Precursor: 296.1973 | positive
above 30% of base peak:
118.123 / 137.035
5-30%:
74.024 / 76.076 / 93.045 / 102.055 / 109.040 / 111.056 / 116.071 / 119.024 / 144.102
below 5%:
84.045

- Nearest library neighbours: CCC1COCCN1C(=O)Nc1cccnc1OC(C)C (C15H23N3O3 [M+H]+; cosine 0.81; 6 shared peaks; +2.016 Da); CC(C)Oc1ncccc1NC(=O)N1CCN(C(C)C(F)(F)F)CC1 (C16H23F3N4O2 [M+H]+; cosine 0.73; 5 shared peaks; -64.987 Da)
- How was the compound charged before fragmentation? [M+H]+
- Anyone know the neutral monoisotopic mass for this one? 295.1896
- Candidate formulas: C8H25N9OS (-0.9 ppm), C15H25N3O3 (+1.5 ppm), C13H24F3N3O (+9.7 ppm); 14 CHNOPSFCl formulas within 10 ppm
- Neutral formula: C15H25N3O3
- Fragment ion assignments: 137.035 C6H5N2O2+, 118.123 C6H16NO+, 111.056 C5H7N2O+
- What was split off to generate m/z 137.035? C9H21NO
- Write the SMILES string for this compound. c1ccnc(OC(C)C)c1NC(=O)N(CCCO)C(C)C
- Instrument: Bruker timsTOF Pro 2
- CE: 40 eV
- CCS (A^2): 170.9
